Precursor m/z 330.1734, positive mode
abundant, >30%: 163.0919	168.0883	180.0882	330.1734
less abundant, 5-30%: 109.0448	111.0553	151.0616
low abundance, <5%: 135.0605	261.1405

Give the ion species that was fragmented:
[M+H]+
Candidate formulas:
C14H21F2N5O2 (-0.6 ppm), C19H24ClN3 (+0.8 ppm), C9H27N7O2S2 (-1.9 ppm), C17H20FN5O (+2.8 ppm), C17H23N5S (-3.9 ppm); 18 CHNOPSFCl formulas within 5 ppm
Molecular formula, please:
C17H20FN5O
Give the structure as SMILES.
O=C(NCC1(Cc2ccc(F)cc2)CC1)N1CCn2ncnc2C1
Which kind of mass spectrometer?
Orbitrap ID-X
CE:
NCE 20%
